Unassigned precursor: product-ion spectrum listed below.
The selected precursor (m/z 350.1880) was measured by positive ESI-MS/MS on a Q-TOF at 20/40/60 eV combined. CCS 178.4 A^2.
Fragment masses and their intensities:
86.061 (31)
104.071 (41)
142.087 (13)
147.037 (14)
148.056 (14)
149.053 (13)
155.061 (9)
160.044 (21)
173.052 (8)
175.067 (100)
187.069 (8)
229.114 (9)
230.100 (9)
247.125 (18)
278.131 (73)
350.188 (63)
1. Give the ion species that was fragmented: [M+H]+
2. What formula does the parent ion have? C18H25FN3O3+
3. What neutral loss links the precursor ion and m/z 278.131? C4H8O
4. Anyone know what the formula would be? C18H24FN3O3
5. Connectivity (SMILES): CN(C)C(=O)COCC1CN(c2cccc(F)c2C#N)CC(C)(C)O1
